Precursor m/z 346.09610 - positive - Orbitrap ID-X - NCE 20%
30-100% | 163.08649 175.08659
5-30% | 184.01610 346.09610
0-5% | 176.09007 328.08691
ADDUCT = [M+H]+
CANDIDATE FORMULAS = C11H20FNO8S (-1.6 ppm), C17H16ClN3O3 (+2.3 ppm), C15H12F5N3O (-3.6 ppm), C11H17F2NO9 (+4.9 ppm), C9H21Cl2N7OS (-5.0 ppm); 43 CHNOPSFCl formulas within 5 ppm
FORMULA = C17H16ClN3O3
FRAGMENTS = 184.01610 C8H7ClNO2+, 175.08659 C10H11N2O+, 163.08649 C9H11N2O+
RDBE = 11
SMILES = Cn1c(=O)n(C)c2cc(CNc3ccc(Cl)c(C(=O)O)c3)ccc21
NAME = 2-chloro-5-{[(1,3-dimethyl-2-oxo-2,3-dihydro-1H-benzimidazol-5-yl)methyl]amino}benzoic acid
